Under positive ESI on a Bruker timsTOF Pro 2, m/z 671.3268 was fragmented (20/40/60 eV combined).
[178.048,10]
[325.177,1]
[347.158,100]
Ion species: [2M+Na]+. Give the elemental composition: C16H24N2O5. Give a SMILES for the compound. CCOC1CC(NC(=O)c2cc(C(C)C)on2)(C(=O)O)C1(C)C. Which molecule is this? 3-ethoxy-2,2-dimethyl-1-[5-(propan-2-yl)-1,2-oxazole-3-amido]cyclobutane-1-carboxylic acid.
